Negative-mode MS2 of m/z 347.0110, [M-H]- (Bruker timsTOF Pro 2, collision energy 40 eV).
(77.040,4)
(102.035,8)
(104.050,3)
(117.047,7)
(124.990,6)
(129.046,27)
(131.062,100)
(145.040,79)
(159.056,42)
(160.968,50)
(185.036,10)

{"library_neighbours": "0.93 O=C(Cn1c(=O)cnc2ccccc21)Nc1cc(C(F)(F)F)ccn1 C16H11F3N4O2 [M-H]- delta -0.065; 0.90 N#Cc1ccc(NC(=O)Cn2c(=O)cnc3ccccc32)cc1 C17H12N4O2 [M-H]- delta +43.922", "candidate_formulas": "C15H10Cl2N4O2 (+0.6 ppm), C18H11ClF2OS (-1.3 ppm), C12H7F3N2O7 (-6.5 ppm); 142 CHNOPSFCl formulas within 10 ppm", "formula": "C15H10Cl2N4O2", "fragments": "160.968 C5H3Cl2N2-, 159.056 C9H7N2O-, 145.040 C8H5N2O-, 131.062 C8H7N2-, 129.046 C8H5N2-", "name": "N-(4,5-dichloropyridin-2-yl)-2-(2-oxo-1,2-dihydroquinoxalin-1-yl)acetamide", "smiles": "O=C(Cn1c(=O)cnc2ccccc21)Nc1cc(Cl)c(Cl)cn1"}
